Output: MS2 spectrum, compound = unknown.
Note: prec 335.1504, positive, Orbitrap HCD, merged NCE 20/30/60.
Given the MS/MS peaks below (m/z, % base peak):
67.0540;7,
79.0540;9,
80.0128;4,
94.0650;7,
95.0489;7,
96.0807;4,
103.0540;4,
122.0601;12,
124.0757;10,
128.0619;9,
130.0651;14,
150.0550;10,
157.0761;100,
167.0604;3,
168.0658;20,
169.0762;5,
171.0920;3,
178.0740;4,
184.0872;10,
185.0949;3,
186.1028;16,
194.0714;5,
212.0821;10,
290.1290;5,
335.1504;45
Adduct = [M+H-H2O]+
Formula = C19H20N4O3
Smiles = O=C(NCC(O)c1ccc(-n2cccn2)cc1)c1noc2c1CCCC2
